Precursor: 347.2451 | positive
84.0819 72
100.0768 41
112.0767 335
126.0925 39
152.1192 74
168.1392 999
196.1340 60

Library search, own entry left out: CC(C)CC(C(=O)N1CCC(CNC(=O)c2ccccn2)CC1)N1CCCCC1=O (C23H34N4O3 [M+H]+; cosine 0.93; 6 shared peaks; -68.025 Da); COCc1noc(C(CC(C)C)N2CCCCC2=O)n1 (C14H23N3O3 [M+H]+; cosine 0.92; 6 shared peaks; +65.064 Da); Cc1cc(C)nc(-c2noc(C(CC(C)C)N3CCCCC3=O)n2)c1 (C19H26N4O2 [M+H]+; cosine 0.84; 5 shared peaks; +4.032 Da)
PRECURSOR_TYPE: [M+H]+
Monoisotopic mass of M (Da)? 346.2369
Formulas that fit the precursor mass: C19H30N4O2 (+2.7 ppm), C9H28F2N10O2 (+3.9 ppm), C16H34N4O2S (-7.0 ppm), C24H30N2 (-8.9 ppm); 16 CHNOPSFCl formulas within 10 ppm
Top-ranked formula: C19H30N4O2
Write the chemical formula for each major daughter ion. 168.1392 C10H18NO+; 152.1192 C8H14N3+; 112.0767 C6H10NO+
Which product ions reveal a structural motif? 84.0819 = tetrahydropyridinium (piperidine type)
What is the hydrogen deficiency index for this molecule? 7
Detected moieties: amide; lactam; piperidine; imidazole
Structure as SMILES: C1CC(c2ncc[nH]2)CN(C(=O)C(CC(C)C)N2CCCCC2=O)C1
Instrument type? Bruker timsTOF Pro 2
Energy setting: 40 eV
CCS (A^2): 183.4
